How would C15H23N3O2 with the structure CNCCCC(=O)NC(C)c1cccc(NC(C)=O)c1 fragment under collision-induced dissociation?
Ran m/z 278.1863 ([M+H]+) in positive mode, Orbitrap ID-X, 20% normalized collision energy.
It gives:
Peak m/z | abundance | label
:--- | :--- | :---
86.0599 | 37.1 | C4H8NO+
100.0755 | 12.9 | C5H10NO+
162.0911 | 100.0 | C10H12NO+
179.1178 | 2.5 | C10H15N2O+
247.1438 | 24.1 | C14H19N2O2+
278.1861 | 39.4 | C15H24N3O2+
